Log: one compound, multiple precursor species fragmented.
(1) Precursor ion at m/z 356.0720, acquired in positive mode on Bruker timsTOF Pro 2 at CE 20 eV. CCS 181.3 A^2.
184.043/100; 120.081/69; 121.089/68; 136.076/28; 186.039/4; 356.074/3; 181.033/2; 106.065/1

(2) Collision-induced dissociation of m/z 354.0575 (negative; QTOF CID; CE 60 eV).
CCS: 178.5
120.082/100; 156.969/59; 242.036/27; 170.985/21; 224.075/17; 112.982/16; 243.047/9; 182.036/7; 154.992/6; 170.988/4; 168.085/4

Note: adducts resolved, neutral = 355.0647 from 356.0720 as [M+H]+; 355.0648 from 354.0575 as [M-H]-.
Question: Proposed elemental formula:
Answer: C16H18ClNO4S
Question: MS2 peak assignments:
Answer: from the [M-H]- precursor, 154.992 C7H4ClO2-, 120.082 C8H10N-
Question: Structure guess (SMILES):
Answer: COc1cc(S(=O)(=O)Nc2cccc(C)c2C)c(OC)cc1Cl
